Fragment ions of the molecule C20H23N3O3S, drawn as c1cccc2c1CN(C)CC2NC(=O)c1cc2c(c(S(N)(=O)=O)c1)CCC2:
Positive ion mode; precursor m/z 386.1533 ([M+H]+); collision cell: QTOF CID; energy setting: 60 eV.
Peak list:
103.0549;71 [C8H7+]  105.0707;140 [C8H9+]
115.0550;44 [C9H7+]  129.0574;22 [C9H7N+]
130.0660;96 [C9H8N+]  131.0738;104 [C9H9N+]
143.0501;34 [C10H7O+]  144.0815;999 [C10H10N+]
146.0971;153 [C10H12N+]
